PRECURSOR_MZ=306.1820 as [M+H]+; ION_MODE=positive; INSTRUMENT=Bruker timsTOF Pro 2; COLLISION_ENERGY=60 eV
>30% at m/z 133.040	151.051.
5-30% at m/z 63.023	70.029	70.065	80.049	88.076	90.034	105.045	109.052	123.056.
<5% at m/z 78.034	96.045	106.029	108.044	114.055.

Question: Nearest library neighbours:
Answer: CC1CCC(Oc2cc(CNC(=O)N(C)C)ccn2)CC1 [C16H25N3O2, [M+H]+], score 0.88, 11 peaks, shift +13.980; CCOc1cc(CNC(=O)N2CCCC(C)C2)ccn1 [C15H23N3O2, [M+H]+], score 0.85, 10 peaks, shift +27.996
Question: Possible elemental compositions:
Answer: C16H23N3O3 (+2.6 ppm), C14H28NO4P (-2.9 ppm), C15H28ClNO3 (-3.4 ppm), C9H20FN9O2 (+7.6 ppm); 15 CHNOPSFCl formulas within 10 ppm
Question: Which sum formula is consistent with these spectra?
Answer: C16H23N3O3
Question: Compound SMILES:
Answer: O=C(NCc1ccnc(OC2CCCC2)c1)N1CCOCC1
